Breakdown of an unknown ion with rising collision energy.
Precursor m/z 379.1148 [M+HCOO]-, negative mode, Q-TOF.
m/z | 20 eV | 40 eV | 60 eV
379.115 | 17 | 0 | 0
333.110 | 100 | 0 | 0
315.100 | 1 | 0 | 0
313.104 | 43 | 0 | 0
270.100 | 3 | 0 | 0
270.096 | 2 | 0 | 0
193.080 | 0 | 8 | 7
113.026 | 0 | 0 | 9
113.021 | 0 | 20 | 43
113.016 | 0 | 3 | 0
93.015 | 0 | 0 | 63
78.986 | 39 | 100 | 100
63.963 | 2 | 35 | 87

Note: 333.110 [C14H19F2N2O3S-] is the top peak at low CE, replaced by 78.986 [CH3O2S-] once the energy is high.
{"fragments": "333.110 C14H19F2N2O3S-; 113.021 C6H3F2-; 93.015 C6H2F-; 78.986 CH3O2S-; 63.963 O2S-", "formula": "C14H20F2N2O3S", "smiles": "CCC(NC(=O)NCCCS(C)(=O)=O)c1cc(F)ccc1F"}
